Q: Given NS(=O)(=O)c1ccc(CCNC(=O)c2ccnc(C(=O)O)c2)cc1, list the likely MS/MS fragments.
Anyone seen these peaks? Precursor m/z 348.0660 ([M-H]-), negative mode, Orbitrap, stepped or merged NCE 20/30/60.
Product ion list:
> 30 % | 78.9731 [HNO2S-] 170.0275 [C7H8NO2S-] 348.0656 [C15H14N3O5S-]
5–30 % | 154.0092 [C7H6O2S-] 304.0757 [C14H14N3O3S-]
≤ 5 % | 41.9982 [CNO-] 63.9622 [O2S-] 93.9602 165.0299 [C7H5N2O3-] 182.0275 [C8H8NO2S-] 225.0334 [C9H9N2O3S-]
